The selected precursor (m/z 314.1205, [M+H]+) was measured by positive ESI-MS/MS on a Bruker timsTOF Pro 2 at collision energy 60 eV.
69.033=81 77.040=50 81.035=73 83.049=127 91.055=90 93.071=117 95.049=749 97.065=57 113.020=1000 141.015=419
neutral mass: 313.1126
candidate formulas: C10H23N3O4S2 (+0.7 ppm), C15H17F2NO4 (+2.1 ppm), C11H16FN7OS (+3.6 ppm), C12H21F2NO4S (-8.7 ppm); 43 CHNOPSFCl formulas within 10 ppm
formula: C15H17F2NO4
fragments: 141.015 C7H3F2O+, 113.020 C6H3F2+, 97.065 C6H9O+, 95.049 C6H7O+, 83.049 C5H7O+, 69.033 C4H5O+
smiles: O=C(NCC(C(=O)O)C1CCOCC1)c1cc(F)cc(F)c1
name: 3-[(3,5-difluorophenyl)formamido]-2-(oxan-4-yl)propanoic acid
